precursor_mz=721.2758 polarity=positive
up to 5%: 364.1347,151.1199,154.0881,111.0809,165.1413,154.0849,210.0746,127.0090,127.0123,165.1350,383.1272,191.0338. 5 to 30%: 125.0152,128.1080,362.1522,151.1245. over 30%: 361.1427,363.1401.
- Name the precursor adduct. [2M+H]+
- State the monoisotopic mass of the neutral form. 360.1353
- Determine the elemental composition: C18H21ClN4O2
- Precursor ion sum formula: C36H43Cl2N8O4+
- Annotate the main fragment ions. 361.1427 C18H22ClN4O2+, 128.1080 C7H14NO+, 125.0152 C7H6Cl+
- Proper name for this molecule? N-{1-[(4-chlorophenyl)methyl]-1H-pyrazol-4-yl}-2-oxa-7-azaspiro[4.4]nonane-7-carboxamide
- Molecular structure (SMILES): c1cc(Cn2cc(NC(=O)N3CCC4(CCOC4)C3)cn2)ccc1Cl
- MS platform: Bruker timsTOF Pro 2
- Which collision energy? 20/40/60 eV combined
- CCS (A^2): 272.4
